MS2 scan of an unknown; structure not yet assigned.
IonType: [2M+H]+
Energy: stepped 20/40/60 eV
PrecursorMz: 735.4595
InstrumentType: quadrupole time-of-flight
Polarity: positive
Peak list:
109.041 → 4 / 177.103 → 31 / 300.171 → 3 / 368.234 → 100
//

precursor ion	C44H59N6O4+
fragments	368.234 C22H30N3O2+; 177.103 C10H13N2O+; 109.041 C5H5N2O+
formula	C22H29N3O2
smiles	Cc1c(C(=O)N2CCC(COc3ccccc3)CC2)cnn1C1CCCC1
name	1-(1-cyclopentyl-5-methyl-1H-pyrazole-4-carbonyl)-4-(phenoxymethyl)piperidine
